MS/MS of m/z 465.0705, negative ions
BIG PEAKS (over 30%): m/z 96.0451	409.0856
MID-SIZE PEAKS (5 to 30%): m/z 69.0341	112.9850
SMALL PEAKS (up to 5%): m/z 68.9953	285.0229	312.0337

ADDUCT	[M+Cl]-
FORMULA	C21H17ClF2N4O2
SMILES	C=CC(=O)N1CCN(c2ncnc3c(F)c(-c4c(O)cccc4F)c(Cl)cc23)CC1
INSTRUMENT	Orbitrap ID-X
COLLISION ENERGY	stepped or merged NCE 15/20/60
